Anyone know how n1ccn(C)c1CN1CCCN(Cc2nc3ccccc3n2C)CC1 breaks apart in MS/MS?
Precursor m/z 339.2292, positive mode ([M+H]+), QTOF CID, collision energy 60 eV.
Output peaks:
peak 83.060 / 0.076 (C4H7N2+), peak 95.060 / 1.000 (C5H7N2+),
peak 109.077 / 0.082 (C6H9N2+), peak 111.092 / 0.131 (C6H11N2+),
peak 112.099 / 0.098 (C6H12N2+), peak 125.107 / 0.165 (C7H13N2+),
peak 138.102 / 0.093 (C7H12N3+), peak 145.076 / 0.569 (C9H9N2+)
CCS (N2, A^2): 178.9
